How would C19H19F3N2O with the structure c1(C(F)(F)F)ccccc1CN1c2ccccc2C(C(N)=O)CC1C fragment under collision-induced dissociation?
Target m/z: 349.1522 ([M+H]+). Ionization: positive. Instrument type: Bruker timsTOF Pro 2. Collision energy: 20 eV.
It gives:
DOMINANT: [349.153	304.131	190.111]
INTERMEDIATE: [146.097]
